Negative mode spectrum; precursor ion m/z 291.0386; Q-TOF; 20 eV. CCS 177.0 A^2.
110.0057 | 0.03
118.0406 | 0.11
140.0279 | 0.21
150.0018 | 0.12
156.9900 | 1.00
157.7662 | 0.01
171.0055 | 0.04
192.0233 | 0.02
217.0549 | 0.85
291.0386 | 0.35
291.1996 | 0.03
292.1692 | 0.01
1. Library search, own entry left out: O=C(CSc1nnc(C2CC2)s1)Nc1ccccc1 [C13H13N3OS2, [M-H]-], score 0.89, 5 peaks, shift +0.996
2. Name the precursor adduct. [M-H]-
3. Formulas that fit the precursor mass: C12H4N8O2 (+0.5 ppm), C12H12N4OS2 (+2.1 ppm), C9H10F6N2S (-3.5 ppm), C13H12ClF3O2 (-6.6 ppm), C7H12F3N2O5P (+7.8 ppm); 69 CHNOPSFCl formulas within 10 ppm
4. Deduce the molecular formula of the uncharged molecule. C12H12N4OS2
5. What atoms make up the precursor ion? C12H11N4OS2-
6. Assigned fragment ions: 171.0055 C6H7N2S2-; 156.9900 C5H5N2S2-; 150.0018 C7H4NOS-
7. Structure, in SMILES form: O=C(CSc1nnc(C2CC2)s1)Nc1ccncc1
8. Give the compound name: 2-[(5-cyclopropyl-1,3,4-thiadiazol-2-yl)sulfanyl]-N-(pyridin-4-yl)acetamide
